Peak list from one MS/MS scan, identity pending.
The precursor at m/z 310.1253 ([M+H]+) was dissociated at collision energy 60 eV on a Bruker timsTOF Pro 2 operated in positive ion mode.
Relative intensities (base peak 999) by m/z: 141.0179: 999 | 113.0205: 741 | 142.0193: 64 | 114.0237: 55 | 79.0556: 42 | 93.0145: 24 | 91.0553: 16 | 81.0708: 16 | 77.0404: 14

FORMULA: C16H17F2NO3
GROUPS: carboxylic acid, amide, benzene ring, pyrrolidine, aryl fluoride
SMILES: O=C(O)C1CC2CCCCC2N1C(=O)c1cccc(F)c1F
